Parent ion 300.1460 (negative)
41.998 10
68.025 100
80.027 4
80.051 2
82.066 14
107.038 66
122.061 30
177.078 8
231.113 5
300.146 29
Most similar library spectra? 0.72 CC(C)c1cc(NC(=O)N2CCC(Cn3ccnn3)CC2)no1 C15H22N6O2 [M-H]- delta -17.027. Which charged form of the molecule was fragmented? [M-H]-. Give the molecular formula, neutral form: C15H19N5O2. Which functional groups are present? methoxy, urea, benzene ring, pyrrolidine. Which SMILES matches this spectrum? COc1cccc(NC(=O)N2CCCC2Cn2cncn2)c1. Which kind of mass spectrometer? Orbitrap ID-X, MSn scans merged into one pseudo-MS2. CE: NCE 15/20/30/40/60 merged.
